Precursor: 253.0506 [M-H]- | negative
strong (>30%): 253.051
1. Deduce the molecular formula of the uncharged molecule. C15H10O4
2. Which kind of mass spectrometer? Orbitrap ID-X
3. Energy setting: 20% (normalized)
